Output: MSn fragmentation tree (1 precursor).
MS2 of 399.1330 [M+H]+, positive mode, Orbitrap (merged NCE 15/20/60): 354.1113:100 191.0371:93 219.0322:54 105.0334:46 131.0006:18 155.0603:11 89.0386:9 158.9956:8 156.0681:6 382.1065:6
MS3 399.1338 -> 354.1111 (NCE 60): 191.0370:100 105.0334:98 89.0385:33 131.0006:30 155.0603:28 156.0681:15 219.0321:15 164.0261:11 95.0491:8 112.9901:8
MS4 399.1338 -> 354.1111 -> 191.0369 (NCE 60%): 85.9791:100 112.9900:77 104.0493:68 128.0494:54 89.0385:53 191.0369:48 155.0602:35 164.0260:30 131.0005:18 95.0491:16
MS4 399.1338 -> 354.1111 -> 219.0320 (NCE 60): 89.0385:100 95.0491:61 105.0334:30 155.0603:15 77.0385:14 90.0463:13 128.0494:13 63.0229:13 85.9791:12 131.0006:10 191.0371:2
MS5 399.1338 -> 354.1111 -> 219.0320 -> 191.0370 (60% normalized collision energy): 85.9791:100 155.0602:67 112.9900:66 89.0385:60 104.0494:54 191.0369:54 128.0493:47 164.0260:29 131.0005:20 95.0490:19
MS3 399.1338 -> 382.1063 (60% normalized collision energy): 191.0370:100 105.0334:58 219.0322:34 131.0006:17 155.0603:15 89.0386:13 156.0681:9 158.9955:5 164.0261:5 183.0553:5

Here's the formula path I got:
C19H20ClN6O2+ -(CH3NO)-> C18H17ClN5O+ -(C8H9N3O)-> C10H8ClN2+
C19H20ClN6O2+ -(CH3NO)-> C18H17ClN5O+ -(C7H9N3)-> C11H8ClN2O+ -(CO)-> C10H8ClN2+
C19H20ClN6O2+ -(H3N)-> C19H17ClN5O2+
{"formula": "C19H19ClN6O2", "smiles": "Cn1ncc2c1CCN(C(=O)c1ccc(Cn3cc(Cl)cn3)cc1)C2C(N)=O"}
